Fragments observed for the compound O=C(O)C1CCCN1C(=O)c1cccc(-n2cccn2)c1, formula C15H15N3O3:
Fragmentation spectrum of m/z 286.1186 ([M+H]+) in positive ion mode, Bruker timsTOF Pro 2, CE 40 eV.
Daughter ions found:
(143.0613;100) "C9H7N2+" / (171.0557;75) "C10H7N2O+" / (116.0503;33) "C8H6N+" / (142.0534;10) "C9H6N2+" / (117.0453;7) / (89.0385;5) "C7H5+" / (102.0344;3) "C7H4N+"
Collision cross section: 161.7
